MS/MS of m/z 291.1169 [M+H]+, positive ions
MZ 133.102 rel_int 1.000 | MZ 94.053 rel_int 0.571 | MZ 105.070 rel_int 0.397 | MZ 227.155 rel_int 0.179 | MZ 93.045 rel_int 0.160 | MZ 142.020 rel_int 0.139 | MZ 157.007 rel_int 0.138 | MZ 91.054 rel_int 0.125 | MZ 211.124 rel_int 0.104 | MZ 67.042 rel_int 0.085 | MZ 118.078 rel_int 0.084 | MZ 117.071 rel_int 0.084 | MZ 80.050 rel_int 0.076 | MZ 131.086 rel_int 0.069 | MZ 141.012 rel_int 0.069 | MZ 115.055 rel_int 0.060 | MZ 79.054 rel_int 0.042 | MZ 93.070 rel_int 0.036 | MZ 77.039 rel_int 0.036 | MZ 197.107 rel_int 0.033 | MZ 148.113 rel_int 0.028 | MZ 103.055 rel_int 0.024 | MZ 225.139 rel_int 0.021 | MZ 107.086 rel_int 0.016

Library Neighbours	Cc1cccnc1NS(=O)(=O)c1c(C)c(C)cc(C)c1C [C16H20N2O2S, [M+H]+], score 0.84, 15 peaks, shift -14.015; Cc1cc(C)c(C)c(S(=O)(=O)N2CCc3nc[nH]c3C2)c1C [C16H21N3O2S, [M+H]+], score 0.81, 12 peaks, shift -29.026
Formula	C15H18N2O2S
Precursor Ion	C15H19N2O2S+
Fragments	157.007 C5H5N2O2S+; 133.102 C10H13+; 131.086 C10H11+; 118.078 C9H10+; 117.071 C9H9+; 94.053 C5H6N2+; 93.045 C5H5N2+; 80.050 C5H6N+
Rdbe	8
Name	2,3,5,6-tetramethyl-N-(pyridin-4-yl)benzene-1-sulfonamide
Smiles	O=S(=O)(Nc1ccncc1)c1c(C)c(C)cc(C)c1C
Instrument	Bruker timsTOF Pro 2
Collision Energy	40 eV
Ccs	169.5
